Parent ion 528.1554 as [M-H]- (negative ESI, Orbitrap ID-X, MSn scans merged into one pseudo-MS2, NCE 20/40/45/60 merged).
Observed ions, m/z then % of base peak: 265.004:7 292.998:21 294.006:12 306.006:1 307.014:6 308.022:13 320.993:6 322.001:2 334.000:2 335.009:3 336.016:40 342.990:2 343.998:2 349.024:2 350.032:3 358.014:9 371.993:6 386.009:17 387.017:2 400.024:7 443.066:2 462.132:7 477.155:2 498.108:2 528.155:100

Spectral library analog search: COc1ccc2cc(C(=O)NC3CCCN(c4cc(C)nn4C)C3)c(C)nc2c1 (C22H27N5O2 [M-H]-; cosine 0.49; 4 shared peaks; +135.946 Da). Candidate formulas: C27H24ClN7O3 (-0.5 ppm), C26H29Cl2N5O3 (-3.9 ppm), C17H34Cl2FN3O10 (+4.1 ppm), C21H37Cl2N3O4S2 (+4.6 ppm); 230 CHNOPSFCl formulas within 5 ppm. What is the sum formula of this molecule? C26H29Cl2N5O3. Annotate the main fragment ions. 462.132 C24H21ClN5O3-. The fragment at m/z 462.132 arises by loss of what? C2H7Cl. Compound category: Aminoquinolines and derivatives. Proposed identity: Bosutinib. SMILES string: COc1cc(Nc2c(C#N)cnc3cc(OCCCN4CCN(C)CC4)c(OC)cc23)c(Cl)cc1Cl.
